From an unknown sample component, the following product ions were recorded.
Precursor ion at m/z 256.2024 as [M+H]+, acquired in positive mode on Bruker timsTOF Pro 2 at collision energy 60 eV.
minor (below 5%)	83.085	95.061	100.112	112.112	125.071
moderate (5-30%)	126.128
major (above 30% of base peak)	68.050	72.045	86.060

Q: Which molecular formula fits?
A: C13H25N3O2
Q: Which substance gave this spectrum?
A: 4-hydroxy-N-[2-(2-methylpiperidin-1-yl)ethyl]pyrrolidine-2-carboxamide
Q: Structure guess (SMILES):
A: CC1CCCCN1CCNC(=O)C1CC(O)CN1
